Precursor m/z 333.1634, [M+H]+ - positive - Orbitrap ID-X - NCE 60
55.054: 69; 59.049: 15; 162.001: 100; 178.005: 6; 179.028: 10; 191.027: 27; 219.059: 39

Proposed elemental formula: C18H24N2O2S
Proposed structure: CC(C)(C)C1CCc2c(sc(NC(=O)C3CCCO3)c2C#N)C1
